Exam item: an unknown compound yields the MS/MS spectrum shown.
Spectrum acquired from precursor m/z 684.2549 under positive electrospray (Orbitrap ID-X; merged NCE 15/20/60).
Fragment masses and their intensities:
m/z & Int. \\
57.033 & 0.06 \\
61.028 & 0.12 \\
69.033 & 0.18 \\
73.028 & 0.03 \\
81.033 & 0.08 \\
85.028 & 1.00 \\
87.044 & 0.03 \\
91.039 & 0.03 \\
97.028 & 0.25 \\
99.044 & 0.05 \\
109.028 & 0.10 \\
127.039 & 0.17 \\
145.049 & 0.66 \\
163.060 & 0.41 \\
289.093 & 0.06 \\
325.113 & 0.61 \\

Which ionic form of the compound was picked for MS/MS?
[M+NH4]+
State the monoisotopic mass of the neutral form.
666.2219
Propose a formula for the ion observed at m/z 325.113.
C12H21O10+
Determine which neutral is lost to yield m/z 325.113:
C12H25NO11
Elemental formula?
C24H42O21
What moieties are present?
alcohol, glycoside
Proposed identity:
Isomaltotetraose
Molecular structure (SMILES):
OCC1OC(OCC2OC(OCC3OC(OCC4OC(O)C(O)C(O)C4O)C(O)C(O)C3O)C(O)C(O)C2O)C(O)C(O)C1O
